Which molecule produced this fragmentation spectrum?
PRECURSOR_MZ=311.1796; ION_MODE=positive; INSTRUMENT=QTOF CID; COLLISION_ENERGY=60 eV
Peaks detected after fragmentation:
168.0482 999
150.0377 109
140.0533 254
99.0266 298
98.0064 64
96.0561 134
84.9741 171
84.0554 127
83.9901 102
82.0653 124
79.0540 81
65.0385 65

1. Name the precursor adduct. [M+H]+
2. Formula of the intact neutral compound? C16H26N2O2S
3. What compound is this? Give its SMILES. CC(C)Cc1nc(C(=O)N2CCC(O)CC(C)(C)C2)cs1
